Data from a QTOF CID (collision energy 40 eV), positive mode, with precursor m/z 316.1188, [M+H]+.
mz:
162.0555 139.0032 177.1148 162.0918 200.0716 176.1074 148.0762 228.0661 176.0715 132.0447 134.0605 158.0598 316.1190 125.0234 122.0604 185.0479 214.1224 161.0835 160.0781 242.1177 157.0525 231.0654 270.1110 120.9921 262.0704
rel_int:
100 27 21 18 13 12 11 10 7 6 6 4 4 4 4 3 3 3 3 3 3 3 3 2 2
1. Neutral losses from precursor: C4H8O2 (C4H8O2) to 228.0661
2. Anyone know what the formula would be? C17H17NO5
3. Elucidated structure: c12cc(OC)ccc1N(C(=O)c1cc(C(=O)O)co1)CCCC2
4. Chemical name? 5-(7-methoxy-2,3,4,5-tetrahydro-1H-1-benzazepine-1-carbonyl)furan-3-carboxylic acid
